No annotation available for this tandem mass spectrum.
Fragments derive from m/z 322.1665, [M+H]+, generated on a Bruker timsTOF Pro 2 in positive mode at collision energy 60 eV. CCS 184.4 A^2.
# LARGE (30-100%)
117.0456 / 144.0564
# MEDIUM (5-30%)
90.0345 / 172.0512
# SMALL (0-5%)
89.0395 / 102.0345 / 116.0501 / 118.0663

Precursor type [M+H]+; M(neutral) = 322.1665 - 1.0073 = 321.1592 Da.
27 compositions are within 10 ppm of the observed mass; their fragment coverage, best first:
C18H19N5O +0.8 ppm, 100%
C15H20FN5O2 -2.7 ppm, 100%
C16H24N3O2P -4.3 ppm, 100%
C15H23N5OS -9.7 ppm, 100%
C17H24ClN3O -4.9 ppm, 90%
Rather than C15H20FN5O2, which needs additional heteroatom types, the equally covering C18H19N5O is selected (+0.8 ppm, RDBE 12).
Proposed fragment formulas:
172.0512 C9H6N3O+, loss of C9H14N2
144.0564 C8H6N3+, loss of C10H14N2O
102.0345 C7H4N+, loss of C11H16N4O
90.0345 C6H4N+, loss of C12H16N4O
Fragment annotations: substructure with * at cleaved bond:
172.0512 *C(=O)c1cccc(-c2ncn[nH]2)c1
144.0564 *c1cccc(-c2ncn[nH]2)c1
102.0345 *C(*)Nc1ccccc1
90.0345 *Nc1ccccc1
Conclusion: N-[2-(phenylamino)propyl]-3-(1H-1,2,4-triazol-5-yl)benzamide, C18H19N5O, CC(CNC(=O)c1cccc(-c2ncn[nH]2)c1)Nc1ccccc1.
